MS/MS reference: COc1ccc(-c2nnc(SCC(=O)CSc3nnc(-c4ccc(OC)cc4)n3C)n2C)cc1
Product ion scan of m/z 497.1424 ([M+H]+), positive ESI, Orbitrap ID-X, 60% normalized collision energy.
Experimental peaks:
276.0799   100 C13H14N3O2S+, 261.0562   17, 248.0849   7 C12H14N3OS+, 235.0534   6, 233.0615   6, 161.0707   26, 134.0598   14, 133.0520   12
